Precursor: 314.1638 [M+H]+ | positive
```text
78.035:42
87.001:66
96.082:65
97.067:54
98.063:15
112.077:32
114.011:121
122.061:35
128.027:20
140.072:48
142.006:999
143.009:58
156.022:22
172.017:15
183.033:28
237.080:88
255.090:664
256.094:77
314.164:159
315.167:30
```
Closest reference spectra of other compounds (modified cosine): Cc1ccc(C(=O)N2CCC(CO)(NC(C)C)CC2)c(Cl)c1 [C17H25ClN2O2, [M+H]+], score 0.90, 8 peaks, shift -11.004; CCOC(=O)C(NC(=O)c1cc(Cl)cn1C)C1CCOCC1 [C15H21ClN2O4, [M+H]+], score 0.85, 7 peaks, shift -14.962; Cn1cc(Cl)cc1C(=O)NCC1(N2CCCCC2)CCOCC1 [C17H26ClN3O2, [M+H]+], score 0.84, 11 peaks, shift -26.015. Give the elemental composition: C15H24ClN3O2. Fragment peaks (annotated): 255.090 C12H16ClN2O2+; 237.080 C12H14ClN2O+; 142.006 C6H5ClNO+; 140.072 C7H10NO2+; 114.011 C5H5ClN+; 97.067 C6H9O+; 96.082 C6H10N+; 78.035 C5H4N+. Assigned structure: CC(C)NC1(CO)CCN(C(=O)c2cc(Cl)cn2C)CC1. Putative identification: [1-(4-chloro-1-methyl-1H-pyrrole-2-carbonyl)-4-[(propan-2-yl)amino]piperidin-4-yl]methanol. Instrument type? Bruker timsTOF Pro 2. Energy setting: 20/40/60 eV combined. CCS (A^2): 172.8.
